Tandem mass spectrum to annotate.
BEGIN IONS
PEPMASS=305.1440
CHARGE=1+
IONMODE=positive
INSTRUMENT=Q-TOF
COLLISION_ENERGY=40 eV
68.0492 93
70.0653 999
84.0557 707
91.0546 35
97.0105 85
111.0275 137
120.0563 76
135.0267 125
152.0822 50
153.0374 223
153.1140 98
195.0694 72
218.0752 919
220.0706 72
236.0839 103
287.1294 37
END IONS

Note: [M+H]+ assumed; M = 305.1440 - 1.0073 = 304.1367 Da.
My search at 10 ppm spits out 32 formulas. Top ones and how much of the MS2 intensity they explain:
C12H21FN4O2S -0.7 ppm, 70%
C15H20N4OS +3.1 ppm, 94%
C12H18F2N4O3 +6.7 ppm, 92%
C10H20F4N4S +7.4 ppm, 81%
C8H17FN10S +8.2 ppm, 97%
Candidates C15H20N4OS and C8H17FN10S share identical fragment coverage; final call C15H20N4OS (+3.1 ppm, RDBE 8).
Peak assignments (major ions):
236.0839 C11H14N3OS+, loss of C4H7N
218.0752 C11H12N3S+, loss of C4H9NO
153.0374 C8H9OS+, loss of C7H12N4
135.0267 C8H7S+, loss of C7H14N4O
111.0275 C6H7S+, loss of C9H14N4O
84.0557 C3H6N3+, loss of C12H15NOS
70.0653 C4H8N+, loss of C11H13N3OS; pyrrolinium (proline/pyrrolidine immonium)
What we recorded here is N-[1-(pyrrolidin-3-yl)-1H-pyrazol-3-yl]-4-(thiophen-2-yl)butanamide, with formula C15H20N4OS and SMILES O=C(CCCc1cccs1)Nc1ccn(C2CCNC2)n1.
